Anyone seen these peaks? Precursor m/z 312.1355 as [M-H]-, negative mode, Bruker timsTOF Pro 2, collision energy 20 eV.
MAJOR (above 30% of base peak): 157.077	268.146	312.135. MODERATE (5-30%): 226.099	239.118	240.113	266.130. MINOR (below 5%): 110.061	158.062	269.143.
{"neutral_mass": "313.1426", "precursor_ion": "C17H18N3O3-", "fragments": "268.146 C16H18N3O-; 266.130 C16H16N3O-; 240.113 C14H14N3O-; 239.118 C15H15N2O-; 226.099 C13H12N3O-; 157.077 C10H9N2-; 110.061 C6H8NO-", "neutral_losses": "CO2 (carbon dioxide) to 268.146, CH2O2 (formic acid (or H2O + CO)) to 266.130", "formula": "C17H19N3O3", "rdbe": "10", "groups": "carboxylic acid; amide; benzene ring; pyrrolidine; pyrazole", "smiles": "Cc1cc(C(=O)N2CCCC2(C)C(=O)O)ccc1-n1cccn1"}
